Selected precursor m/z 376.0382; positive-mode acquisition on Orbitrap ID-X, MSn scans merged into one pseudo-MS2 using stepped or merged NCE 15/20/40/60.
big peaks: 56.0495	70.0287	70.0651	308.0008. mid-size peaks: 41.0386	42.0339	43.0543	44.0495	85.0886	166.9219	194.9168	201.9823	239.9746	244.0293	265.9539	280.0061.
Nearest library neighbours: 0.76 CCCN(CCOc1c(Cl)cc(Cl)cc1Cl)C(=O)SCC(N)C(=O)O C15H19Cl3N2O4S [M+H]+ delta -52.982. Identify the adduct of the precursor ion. [M+H]+. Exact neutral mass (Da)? 375.0308. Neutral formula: C15H16Cl3N3O2. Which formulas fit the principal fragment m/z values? 308.0008 C12H13Cl3NO2+; 70.0651 C4H8N+; 56.0495 C3H6N+. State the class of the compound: Phenol ethers. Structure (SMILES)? CCCN(CCOc1c(Cl)cc(Cl)cc1Cl)C(=O)n1ccnc1. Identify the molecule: Prochloraz.
